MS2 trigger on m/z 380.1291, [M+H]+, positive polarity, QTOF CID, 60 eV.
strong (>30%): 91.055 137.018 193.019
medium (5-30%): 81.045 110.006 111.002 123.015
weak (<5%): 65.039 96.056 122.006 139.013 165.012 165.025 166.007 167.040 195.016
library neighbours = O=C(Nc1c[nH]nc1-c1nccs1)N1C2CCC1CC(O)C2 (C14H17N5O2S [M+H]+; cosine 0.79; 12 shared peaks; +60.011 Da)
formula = C18H17N7OS
fragments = 193.019 C7H5N4OS+; 165.025 C6H5N4S+; 96.056 C4H6N3+; 91.055 C7H7+; 81.045 C4H5N2+
diagnostic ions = 91.055 = benzyl/tropylium
smiles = O=C(Nc1c[nH]nc1-c1nccs1)N(Cc1ccccc1)Cc1cc[nH]n1
name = 1-benzyl-1-[(1H-pyrazol-3-yl)methyl]-3-[3-(1,3-thiazol-2-yl)-1H-pyrazol-4-yl]urea
